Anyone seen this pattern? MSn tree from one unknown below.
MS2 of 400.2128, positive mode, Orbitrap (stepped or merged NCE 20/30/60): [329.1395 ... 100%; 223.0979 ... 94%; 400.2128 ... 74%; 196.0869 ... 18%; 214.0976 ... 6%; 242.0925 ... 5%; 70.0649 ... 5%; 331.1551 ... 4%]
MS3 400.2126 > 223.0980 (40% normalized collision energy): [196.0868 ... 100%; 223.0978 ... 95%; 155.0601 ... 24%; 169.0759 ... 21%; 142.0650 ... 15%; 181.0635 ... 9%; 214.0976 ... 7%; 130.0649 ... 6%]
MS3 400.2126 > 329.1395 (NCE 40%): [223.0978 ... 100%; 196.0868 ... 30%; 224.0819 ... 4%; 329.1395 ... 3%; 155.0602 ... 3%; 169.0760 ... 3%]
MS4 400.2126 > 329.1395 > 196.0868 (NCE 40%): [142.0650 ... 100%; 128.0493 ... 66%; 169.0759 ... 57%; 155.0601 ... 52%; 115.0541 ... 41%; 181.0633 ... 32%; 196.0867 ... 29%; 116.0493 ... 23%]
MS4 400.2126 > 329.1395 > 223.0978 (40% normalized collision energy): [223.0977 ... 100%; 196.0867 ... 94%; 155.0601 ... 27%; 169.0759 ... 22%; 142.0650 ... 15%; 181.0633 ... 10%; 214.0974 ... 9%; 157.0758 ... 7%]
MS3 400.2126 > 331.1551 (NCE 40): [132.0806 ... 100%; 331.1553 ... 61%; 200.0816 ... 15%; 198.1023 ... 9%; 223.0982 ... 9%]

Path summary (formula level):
C24H26N5O+ -(C11H15NO)-> C13H11N4+
C24H26N5O+ -(C4H9N)-> C20H17N4O+ -(C7H6O)-> C13H11N4+
C24H26N5O+ -(C4H7N)-> C20H19N4O+
adduct: [M+H]+
formula: C24H25N5O
name: 6-methyl-1-(4-methylphenyl)-5-[4-(1-pyrrolidinylmethyl)phenyl]-1,5-dihydro-4H-pyrazolo[3,4-d]pyrimidin-4-one
smiles: Cc1ccc(-n2ncc3c(=O)n(-c4ccc(CN5CCCC5)cc4)c(C)nc32)cc1
